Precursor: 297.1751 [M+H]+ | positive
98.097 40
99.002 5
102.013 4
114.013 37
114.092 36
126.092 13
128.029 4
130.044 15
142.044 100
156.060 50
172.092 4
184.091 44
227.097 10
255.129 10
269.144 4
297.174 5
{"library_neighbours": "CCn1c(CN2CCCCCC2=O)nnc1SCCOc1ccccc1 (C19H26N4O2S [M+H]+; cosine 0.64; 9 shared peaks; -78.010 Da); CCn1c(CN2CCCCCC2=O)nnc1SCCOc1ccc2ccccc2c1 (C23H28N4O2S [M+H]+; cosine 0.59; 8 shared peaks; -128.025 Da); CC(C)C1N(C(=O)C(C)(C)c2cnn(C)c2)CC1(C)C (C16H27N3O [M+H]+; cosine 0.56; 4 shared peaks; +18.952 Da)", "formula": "C14H24N4OS", "fragments": "184.091 C8H14N3S+, 156.060 C6H10N3S+, 142.044 C5H8N3S+", "smiles": "CCCSc1nnc(CN2CCCCCC2=O)n1CC", "instrument": "Bruker timsTOF Pro 2", "collision_energy": "40 eV", "ccs": "169.0"}
